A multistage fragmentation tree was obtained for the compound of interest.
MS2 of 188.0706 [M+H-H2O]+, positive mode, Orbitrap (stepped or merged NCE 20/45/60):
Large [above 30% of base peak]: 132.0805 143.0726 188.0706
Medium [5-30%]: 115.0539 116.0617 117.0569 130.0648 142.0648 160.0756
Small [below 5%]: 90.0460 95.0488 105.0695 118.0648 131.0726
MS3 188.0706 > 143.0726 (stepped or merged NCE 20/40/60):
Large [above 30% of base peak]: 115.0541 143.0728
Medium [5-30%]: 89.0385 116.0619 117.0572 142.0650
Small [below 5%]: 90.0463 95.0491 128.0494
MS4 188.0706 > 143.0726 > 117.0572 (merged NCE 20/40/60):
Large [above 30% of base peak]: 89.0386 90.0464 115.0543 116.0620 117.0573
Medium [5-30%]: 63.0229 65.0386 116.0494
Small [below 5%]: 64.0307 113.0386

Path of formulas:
C11H10NO2+ -(CHO2)-> C10H9N+ -(C2H2)-> C8H7N+
{"formula": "C11H11NO3", "smiles": "O=C(O)Cn1cc(CO)c2ccccc21"}
